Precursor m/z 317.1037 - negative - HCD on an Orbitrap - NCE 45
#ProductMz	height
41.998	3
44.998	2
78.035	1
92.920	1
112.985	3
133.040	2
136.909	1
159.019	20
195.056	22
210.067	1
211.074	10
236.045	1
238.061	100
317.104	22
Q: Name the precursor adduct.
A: [M-H]-
Q: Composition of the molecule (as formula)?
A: C18H14N4O2
Q: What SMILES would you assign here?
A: O=C(Nc1ccccc1NC(=O)c1cccnc1)c1cccnc1
